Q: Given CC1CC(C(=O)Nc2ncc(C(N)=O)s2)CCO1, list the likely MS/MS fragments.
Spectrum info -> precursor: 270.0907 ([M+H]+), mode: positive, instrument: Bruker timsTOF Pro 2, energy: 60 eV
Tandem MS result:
dominant: 101.0175 [C3H5N2S+]
intermediate: 74.0057 77.0388 [C6H5+] 79.0544 [C6H7+] 81.0705 [C6H9+] 99.0019 [C3H3N2S+] 126.9977 [C4H3N2OS+] 144.0234 [C4H6N3OS+]
